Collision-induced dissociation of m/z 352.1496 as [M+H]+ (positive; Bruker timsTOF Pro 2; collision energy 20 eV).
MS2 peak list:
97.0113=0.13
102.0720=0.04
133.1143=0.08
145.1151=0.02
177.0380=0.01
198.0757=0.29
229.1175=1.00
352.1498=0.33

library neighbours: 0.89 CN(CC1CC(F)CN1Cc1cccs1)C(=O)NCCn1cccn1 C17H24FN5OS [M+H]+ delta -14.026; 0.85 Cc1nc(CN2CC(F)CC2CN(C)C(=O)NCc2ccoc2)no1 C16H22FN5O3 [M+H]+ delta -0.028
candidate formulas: C17H22FN3O2S (+1.8 ppm), C13H22FN3O7 (-5.3 ppm), C14H24Cl2FN5 (+8.7 ppm); 67 CHNOPSFCl formulas within 10 ppm
formula: C17H22FN3O2S
fragments: 229.1175 C11H18FN2S+, 198.0757 C10H13FNS+, 133.1143 C6H14FN2+
smiles: CN(CC1CC(F)CN1Cc1cccs1)C(=O)NCc1ccoc1
